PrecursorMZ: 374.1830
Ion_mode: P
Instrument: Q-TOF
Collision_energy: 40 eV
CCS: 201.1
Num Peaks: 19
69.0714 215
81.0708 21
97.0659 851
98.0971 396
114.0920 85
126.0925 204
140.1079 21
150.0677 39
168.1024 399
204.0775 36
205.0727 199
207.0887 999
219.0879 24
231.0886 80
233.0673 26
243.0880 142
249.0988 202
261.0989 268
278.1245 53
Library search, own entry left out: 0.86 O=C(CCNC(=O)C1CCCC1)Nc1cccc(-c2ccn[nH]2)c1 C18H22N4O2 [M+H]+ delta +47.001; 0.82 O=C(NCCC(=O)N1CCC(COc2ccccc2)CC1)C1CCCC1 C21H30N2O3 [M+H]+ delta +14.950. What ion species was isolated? [M+H]+. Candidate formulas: C18H23N5O4 (+1.9 ppm), C18H23F4N3O (-5.4 ppm), C16H22F3N5O2 (+8.5 ppm), C10H24FN7O7 (+9.6 ppm); 65 CHNOPSFCl formulas within 10 ppm. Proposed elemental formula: C18H23N5O4. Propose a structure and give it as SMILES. Cn1c(=O)c2cc(NC(=O)CCNC(=O)C3CCCC3)cnc2n(C)c1=O.
